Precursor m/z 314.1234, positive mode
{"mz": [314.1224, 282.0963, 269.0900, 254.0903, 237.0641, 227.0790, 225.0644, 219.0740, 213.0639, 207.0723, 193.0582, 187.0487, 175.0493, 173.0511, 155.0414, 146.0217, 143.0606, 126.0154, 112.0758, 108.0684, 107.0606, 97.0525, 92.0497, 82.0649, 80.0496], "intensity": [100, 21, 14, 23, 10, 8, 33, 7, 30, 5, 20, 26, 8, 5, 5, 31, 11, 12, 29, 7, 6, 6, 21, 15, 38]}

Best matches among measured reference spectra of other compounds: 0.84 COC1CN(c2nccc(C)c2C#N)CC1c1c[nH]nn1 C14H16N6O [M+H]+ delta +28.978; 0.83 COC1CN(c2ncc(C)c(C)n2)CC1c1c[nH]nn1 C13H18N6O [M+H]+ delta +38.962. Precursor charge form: [M+H]+. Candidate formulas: C13H14F3N5O (+3.4 ppm), C11H20FNO8 (-3.7 ppm), C14H23Cl2F2N (-4.6 ppm), C16H13F2N5 (+7.1 ppm), C9H21Cl2N7O (-7.5 ppm); 37 CHNOPSFCl formulas within 10 ppm. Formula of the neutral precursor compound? C13H14F3N5O. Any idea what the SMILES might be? COC1CN(c2cccc(C(F)(F)F)n2)CC1c1c[nH]nn1. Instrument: Bruker timsTOF Pro 2. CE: 20/40/60 eV combined. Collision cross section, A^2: 166.0.
